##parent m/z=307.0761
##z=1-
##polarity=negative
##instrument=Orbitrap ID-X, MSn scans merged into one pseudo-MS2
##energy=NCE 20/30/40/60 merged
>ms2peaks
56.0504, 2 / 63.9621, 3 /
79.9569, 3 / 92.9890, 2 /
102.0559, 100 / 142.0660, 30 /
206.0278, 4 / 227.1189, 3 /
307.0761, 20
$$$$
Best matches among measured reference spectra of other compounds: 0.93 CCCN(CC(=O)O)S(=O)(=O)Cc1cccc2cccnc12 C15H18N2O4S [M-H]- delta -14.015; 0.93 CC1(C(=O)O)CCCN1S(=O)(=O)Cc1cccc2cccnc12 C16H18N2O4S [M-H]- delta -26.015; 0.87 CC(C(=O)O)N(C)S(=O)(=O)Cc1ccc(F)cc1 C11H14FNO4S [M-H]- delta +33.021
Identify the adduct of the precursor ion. [M-H]-
What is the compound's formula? C14H16N2O4S
Which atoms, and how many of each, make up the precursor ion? C14H15N2O4S-
Can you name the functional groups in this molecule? carboxylic acid; sulfonamide; benzene ring; pyridine
Assigned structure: CC(C(=O)O)N(C)S(=O)(=O)Cc1cccc2cccnc12
